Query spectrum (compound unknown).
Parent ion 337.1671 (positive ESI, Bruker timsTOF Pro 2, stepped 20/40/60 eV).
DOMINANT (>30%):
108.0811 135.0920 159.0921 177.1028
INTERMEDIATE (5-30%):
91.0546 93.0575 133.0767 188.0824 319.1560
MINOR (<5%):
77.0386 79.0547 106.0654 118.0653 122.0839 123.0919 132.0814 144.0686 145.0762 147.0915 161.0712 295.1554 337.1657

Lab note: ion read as [M+H]+, so M = 337.1671 - 1.0073 = 336.1598 Da.
Note: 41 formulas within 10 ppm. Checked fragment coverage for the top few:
C19H20N4O2 +3.6 ppm, 99%
C9H18F2N10O2 +4.8 ppm, 99%
C14H21ClN8 +6.1 ppm, 94%
C12H17FN10O +8.2 ppm, 96%
Result: C19H20N4O2 (+3.6 ppm, RDBE 12). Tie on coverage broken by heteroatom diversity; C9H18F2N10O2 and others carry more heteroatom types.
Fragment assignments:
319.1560 C19H19N4O+, loss of water (H2O)
188.0824 C10H10N3O+, loss of C9H11NO
177.1028 C10H13N2O+, loss of C9H8N2O
159.0921 C10H11N2+, loss of C9H10N2O2
135.0920 C8H11N2+, loss of C11H10N2O2
133.0767 C8H9N2+, loss of C11H12N2O2
108.0811 C7H10N+, loss of C12H11N3O2
106.0654 C7H8N+, loss of C12H13N3O2
91.0546 C7H7+, loss of C12H14N4O2
These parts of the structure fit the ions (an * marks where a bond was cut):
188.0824 *NCc1nc(-c2cccc(C)c2)no1
177.1028 *CNc1cc(C)ccc1NC(C)=O
135.0920 *CNc1cc(C)ccc1N*
133.0767 *CNc1cc(C)ccc1N*
Identified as CC(=O)Nc1ccc(C)cc1NCc1nc(-c2cccc(C)c2)no1 (molecular formula C19H20N4O2).
